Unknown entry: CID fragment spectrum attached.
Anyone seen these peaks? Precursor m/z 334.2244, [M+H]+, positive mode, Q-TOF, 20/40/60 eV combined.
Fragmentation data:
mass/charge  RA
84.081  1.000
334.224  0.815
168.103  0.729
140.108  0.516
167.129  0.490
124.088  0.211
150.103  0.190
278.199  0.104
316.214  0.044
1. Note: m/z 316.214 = C17H26N5O+
2. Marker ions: 84.081 = tetrahydropyridinium (piperidine type)
3. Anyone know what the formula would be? C17H27N5O2
4. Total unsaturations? 7
5. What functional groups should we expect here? amide; piperidine
6. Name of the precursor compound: 1-propanoyl-N-(1-{5H,6H,7H,8H-[1,2,4]triazolo[4,3-a]pyridin-3-yl}ethyl)piperidine-2-carboxamide
7. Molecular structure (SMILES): CCC(=O)N1CCCCC1C(=O)NC(C)c1nnc2n1CCCC2
